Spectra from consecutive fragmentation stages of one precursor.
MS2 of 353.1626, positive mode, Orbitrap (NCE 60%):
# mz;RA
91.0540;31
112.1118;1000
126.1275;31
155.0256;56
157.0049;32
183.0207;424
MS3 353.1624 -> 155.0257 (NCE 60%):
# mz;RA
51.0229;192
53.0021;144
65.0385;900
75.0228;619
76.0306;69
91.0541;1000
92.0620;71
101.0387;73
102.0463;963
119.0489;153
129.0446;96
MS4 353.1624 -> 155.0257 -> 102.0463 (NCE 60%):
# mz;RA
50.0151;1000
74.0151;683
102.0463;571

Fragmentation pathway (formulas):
C18H26ClN2O3+ -(C10H18N2O2)-> C8H8ClO+ -(ClH2O)-> C8H6+
Q: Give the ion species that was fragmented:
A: [M+H]+
Q: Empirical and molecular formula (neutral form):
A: C18H25ClN2O3
Q: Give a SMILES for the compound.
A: CNCCC1CCN(C(=O)Cc2cc(Cl)c3c(c2)OCCO3)CC1
Q: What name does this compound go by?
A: 2-(8-chloro-2,3-dihydro-1,4-benzodioxin-6-yl)-1-{4-[2-(methylamino)ethyl]piperidin-1-yl}ethan-1-one
